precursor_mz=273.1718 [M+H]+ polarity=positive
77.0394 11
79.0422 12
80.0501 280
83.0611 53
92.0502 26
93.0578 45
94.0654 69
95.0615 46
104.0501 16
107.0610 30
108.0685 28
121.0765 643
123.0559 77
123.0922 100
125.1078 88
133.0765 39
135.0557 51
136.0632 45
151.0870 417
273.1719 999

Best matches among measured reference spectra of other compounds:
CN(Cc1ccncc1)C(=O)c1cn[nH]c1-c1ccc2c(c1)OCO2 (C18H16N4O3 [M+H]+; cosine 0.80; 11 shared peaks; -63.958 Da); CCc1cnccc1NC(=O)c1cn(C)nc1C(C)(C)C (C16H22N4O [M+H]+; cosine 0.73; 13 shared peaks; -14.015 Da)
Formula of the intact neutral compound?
C15H20N4O
Assign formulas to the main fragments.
151.0870 C8H11N2O+; 125.1078 C7H13N2+; 123.0922 C7H11N2+; 123.0559 C6H7N2O+; 121.0765 C7H9N2+; 94.0654 C6H8N+; 83.0611 C4H7N2+; 80.0501 C5H6N+
Identify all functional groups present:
amide; pyridine; pyrazole
2D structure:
Cc1n[nH]c(C(C)C)c1C(=O)N(C)Cc1ccncc1
Instrument:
Bruker timsTOF Pro 2
Which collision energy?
20/40/60 eV combined
CCS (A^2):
172.0
